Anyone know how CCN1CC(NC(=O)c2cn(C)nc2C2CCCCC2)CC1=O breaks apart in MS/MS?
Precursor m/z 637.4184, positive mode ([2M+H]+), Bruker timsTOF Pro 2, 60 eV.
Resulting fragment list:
208.144 999 C11H18N3O+
112.076 810 C6H10NO+
191.119 556 C11H15N2O+
173.107 212 C11H13N2+
150.066 199 C7H8N3O+
149.105 117
163.124 108 C10H15N2+
